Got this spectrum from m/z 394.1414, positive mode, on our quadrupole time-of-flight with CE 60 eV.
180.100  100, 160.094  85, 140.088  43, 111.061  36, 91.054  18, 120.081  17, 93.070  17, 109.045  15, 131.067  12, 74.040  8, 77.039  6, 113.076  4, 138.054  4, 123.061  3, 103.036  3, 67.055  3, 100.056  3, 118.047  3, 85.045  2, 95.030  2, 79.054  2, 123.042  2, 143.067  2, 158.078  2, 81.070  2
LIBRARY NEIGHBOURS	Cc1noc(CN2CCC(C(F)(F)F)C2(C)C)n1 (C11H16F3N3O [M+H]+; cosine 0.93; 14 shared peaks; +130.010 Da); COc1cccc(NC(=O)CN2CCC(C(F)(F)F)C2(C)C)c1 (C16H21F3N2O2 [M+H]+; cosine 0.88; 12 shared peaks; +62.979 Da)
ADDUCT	[M+H]+
NEUTRAL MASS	393.1334
FORMULA	C16H22F3N3O3S
FRAGMENTS	180.100 C8H13F3N+, 160.094 C8H12F2N+, 111.061 C7H8F+
DIAGNOSTIC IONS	77.039 = phenyl
SMILES	CC1(C)C(C(F)(F)F)CCN1CCC(=O)Nc1cccc(S(N)(=O)=O)c1
